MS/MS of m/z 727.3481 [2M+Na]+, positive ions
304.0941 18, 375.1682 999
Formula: C21H24N2O3
Fragments: 375.1682 C21H24N2NaO3+
Smiles: COc1ccc(CCC(=O)Nc2ccccc2C(=O)N2CCCC2)cc1
Instrument: Bruker timsTOF Pro 2
Collision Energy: 60 eV
Ccs: 269.2
